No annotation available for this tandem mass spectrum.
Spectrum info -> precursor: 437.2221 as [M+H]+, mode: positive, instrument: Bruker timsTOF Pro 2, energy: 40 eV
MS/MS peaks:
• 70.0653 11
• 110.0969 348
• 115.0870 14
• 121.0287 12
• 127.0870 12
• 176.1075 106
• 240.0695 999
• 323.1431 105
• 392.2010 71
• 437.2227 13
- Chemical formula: C21H32N4O4S
- What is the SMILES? C(C)(C)CNS(=O)(=O)c1ccc(C(=O)N2CCC(N3CCCC3C(N)=O)CC2)cc1
